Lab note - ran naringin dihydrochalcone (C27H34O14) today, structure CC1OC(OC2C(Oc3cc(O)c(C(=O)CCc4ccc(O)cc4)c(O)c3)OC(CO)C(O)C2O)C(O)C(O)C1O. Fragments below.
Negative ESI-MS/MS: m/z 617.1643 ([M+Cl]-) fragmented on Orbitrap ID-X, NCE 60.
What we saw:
81.034|4 C5H5O-
93.034|4 C6H5O-
119.050|6 C8H7O-
123.045|19 C7H7O2-
125.024|16 C6H5O3-
152.011|3 C7H4O4-
167.034|100 C8H7O4-
179.034|10 C9H7O4-
209.045|3 C10H9O5-
273.076|24 C15H13O5-
